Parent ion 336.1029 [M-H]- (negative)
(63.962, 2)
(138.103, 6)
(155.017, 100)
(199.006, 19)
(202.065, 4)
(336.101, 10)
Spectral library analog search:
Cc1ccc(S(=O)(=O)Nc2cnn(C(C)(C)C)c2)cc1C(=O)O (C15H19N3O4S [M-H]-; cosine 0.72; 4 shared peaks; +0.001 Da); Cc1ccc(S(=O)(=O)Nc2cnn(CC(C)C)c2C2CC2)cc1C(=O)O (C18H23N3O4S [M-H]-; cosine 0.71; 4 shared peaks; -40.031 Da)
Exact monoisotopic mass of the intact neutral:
337.1096
Deduce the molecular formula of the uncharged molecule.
C15H19N3O4S
Peak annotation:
202.065 C7H12N3O2S-, 199.006 C8H7O4S-, 155.017 C7H7O2S-, 138.103 C7H12N3-
What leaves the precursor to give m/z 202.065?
C8H6O2
Can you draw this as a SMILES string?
Cc1ccc(S(=O)(=O)Nc2cc(C(C)(C)C)[nH]n2)cc1C(=O)O
Instrument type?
Orbitrap ID-X
Collision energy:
NCE 30%
